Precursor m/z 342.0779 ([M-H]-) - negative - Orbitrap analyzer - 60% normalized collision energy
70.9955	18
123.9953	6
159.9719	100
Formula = C15H19Cl2N3O2
Precursor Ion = C15H18Cl2N3O2-
Smiles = C1C(NC(=O)Nc2ccc(Cl)c(Cl)c2)CN1C1CCOCC1
